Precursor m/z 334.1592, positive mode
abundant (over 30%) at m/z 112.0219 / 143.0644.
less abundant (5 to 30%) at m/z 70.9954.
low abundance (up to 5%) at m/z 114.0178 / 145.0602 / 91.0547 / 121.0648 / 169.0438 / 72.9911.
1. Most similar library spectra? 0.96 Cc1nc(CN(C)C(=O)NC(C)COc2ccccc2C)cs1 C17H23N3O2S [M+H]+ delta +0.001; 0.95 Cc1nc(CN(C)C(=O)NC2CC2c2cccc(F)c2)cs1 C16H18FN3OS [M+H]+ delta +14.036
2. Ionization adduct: [M+H]+
3. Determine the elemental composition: C17H23N3O2S
4. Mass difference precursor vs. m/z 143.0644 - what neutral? C11H13NO2
5. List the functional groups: urea, benzene ring, thiazole
6. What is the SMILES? Cc1cccc(OCC(C)NC(=O)N(C)Cc2csc(C)n2)c1
7. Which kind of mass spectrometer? Bruker timsTOF Pro 2
8. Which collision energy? stepped 20/40/60 eV
9. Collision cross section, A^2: 179.1
